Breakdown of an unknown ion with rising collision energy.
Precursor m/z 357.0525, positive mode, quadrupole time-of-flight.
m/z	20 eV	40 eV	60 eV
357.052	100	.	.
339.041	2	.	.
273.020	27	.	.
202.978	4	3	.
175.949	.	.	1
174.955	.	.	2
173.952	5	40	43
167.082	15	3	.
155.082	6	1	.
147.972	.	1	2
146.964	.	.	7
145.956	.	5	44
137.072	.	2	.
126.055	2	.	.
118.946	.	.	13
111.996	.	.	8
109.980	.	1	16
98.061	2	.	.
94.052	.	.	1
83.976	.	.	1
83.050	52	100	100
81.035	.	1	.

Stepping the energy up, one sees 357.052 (C14H15Cl2N4O3+) lose its lead to 83.050 (C5H7O+).
Which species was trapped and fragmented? [M+H]+. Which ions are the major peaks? 273.020 C11H11Cl2N2O2+; 173.952 C6H2Cl2NO+; 167.082 C8H11N2O2+; 145.956 C5H2Cl2N+; 109.980 C5HClN+; 83.050 C5H7O+. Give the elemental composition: C14H14Cl2N4O3. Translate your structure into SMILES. Cc1noc(C2OCCC2CNC(=O)c2c(Cl)cncc2Cl)n1.
